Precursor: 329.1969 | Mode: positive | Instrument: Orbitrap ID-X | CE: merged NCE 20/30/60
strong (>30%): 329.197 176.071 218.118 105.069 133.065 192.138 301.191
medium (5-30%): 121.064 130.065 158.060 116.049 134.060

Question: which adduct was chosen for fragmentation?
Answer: [M+H]+
Question: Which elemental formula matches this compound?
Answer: C18H24N4O2
Question: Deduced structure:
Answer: c1cc(OCCC)cc2c1CN(C(=O)Cc1cn(CC)nn1)CC2
